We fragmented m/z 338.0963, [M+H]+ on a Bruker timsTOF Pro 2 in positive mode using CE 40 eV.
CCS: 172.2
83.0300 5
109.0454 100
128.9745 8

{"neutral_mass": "337.0881", "formula": "C17H17ClFNO3", "diagnostic_ions": "109.0454 = fluorobenzyl", "smiles": "O=C(c1ccoc1Cl)N(Cc1ccc(F)cc1)C1CCOCC1"}
